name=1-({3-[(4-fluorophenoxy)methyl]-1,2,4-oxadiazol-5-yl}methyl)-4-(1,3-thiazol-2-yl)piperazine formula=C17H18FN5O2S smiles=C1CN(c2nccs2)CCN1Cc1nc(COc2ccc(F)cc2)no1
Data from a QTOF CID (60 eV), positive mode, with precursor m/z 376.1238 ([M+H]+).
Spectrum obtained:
ion at 67.042, 5
ion at 80.050, 21
ion at 82.065, 39
ion at 86.006, 6
ion at 95.029, 8
ion at 100.022, 21
ion at 101.017, 19
ion at 111.001, 7
ion at 113.017, 7
ion at 125.017, 8
ion at 127.033, 100
ion at 129.028, 6
ion at 139.033, 10
ion at 153.049, 37
Collision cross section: 174.7
